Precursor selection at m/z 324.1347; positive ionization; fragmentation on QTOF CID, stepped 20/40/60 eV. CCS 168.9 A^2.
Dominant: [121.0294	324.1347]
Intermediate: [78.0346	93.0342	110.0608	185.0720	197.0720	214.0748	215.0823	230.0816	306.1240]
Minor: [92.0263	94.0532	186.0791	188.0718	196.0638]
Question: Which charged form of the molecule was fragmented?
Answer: [M+H]+
Question: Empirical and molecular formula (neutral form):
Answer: C18H17N3O3
Question: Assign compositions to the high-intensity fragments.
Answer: 230.0816 C13H12NO3+; 197.0720 C12H9N2O+; 121.0294 C7H5O2+
Question: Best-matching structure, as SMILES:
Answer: Cc1noc(C)c1COc1cccc(C(=O)Nc2ccccn2)c1
